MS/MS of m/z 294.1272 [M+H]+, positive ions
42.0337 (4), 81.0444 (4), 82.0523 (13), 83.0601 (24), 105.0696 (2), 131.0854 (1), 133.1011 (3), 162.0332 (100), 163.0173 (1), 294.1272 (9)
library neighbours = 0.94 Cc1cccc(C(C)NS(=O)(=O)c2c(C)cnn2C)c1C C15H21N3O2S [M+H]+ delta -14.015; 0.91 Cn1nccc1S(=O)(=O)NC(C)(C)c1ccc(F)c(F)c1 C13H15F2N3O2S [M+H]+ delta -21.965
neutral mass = 293.1198
candidate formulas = C14H19N3O2S (+0.4 ppm), C12H13F2N7 (-0.4 ppm), C9H20ClN7S (+3.3 ppm), C11H17F2N3O4 (+4.1 ppm); 12 CHNOPSFCl formulas within 5 ppm
formula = C14H19N3O2S
smiles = Cc1cc(C)cc(C(C)NS(=O)(=O)c2cn(C)cn2)c1
instrument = Orbitrap ID-X
collision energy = stepped or merged NCE 20/30/60
